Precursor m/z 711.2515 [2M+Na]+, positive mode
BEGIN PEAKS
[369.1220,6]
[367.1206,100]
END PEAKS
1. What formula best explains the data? C17H20N4O2S
2. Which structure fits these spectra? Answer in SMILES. Cc1ccc(NC(=O)C2CSCN2C(=O)c2cc(C)n[nH]2)c(C)c1
3. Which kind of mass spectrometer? Bruker timsTOF Pro 2
4. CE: 60 eV
5. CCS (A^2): 260.4
